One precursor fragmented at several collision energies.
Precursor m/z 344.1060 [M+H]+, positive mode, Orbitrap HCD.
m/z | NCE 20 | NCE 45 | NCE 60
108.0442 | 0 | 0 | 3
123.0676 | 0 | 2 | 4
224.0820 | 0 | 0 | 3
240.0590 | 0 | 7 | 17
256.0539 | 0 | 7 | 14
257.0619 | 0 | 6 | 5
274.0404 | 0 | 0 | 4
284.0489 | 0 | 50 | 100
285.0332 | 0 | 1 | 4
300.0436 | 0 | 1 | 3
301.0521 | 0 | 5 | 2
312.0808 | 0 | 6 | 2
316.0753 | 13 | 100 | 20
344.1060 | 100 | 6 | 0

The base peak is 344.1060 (C17H18N3O3S+) when the collision energy is low and 284.0489 (C14H10N3O2S+) when it is high.
Determine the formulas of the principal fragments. 316.0753 C15H14N3O3S+; 284.0489 C14H10N3O2S+; 256.0539 C13H10N3OS+; 240.0590 C13H10N3S+
Molecular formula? C17H17N3O3S
Please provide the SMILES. CCOC(=O)c1sc2ncnc(Nc3ccccc3OC)c2c1C
